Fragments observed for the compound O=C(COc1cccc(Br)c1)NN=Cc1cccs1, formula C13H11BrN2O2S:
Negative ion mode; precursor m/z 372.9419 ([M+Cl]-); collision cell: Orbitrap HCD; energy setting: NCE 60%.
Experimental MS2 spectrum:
mz	I(rel)	Annotation
78.9187	0.947	Br-
169.9614	0.210
170.9454	1.000	C6H4BrO-
227.9671	0.032	C8H7BrNO2-
